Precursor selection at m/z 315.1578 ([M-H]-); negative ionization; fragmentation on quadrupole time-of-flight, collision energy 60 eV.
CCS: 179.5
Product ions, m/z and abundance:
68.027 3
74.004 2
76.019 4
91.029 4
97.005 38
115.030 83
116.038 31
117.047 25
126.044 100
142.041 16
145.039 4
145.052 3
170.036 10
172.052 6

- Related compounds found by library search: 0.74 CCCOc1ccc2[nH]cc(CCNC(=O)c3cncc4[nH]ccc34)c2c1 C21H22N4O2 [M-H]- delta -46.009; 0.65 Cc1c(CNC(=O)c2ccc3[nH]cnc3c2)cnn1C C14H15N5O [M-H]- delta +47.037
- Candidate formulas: C15H20N6O2 (+1.0 ppm), C10H21ClN10 (+3.7 ppm), C20H22F2O (+3.8 ppm), C13H25N4O3P (-4.3 ppm), C15H25FN2O2S (+9.5 ppm); 31 CHNOPSFCl formulas within 10 ppm
- Predicted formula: C15H20N6O2
- Report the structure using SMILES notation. CCNC(=O)C(NC(=O)c1cncc(-n2ccnn2)c1)C(C)C
